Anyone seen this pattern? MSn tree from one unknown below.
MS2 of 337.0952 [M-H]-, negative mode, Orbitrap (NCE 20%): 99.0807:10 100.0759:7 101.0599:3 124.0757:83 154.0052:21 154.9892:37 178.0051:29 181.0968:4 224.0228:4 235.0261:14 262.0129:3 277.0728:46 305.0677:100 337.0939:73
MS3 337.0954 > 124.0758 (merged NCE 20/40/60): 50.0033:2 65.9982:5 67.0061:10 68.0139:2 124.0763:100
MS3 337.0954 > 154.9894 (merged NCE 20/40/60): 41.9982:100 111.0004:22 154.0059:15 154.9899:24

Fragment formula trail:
C16H18ClN2O4- -(C9H8ClNO3)-> C7H10NO-
Suggest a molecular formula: C16H19ClN2O4. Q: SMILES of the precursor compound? COC(=O)C1=NN(C(=O)c2cccc(Cl)c2)C(O)(C(C)(C)C)C1.
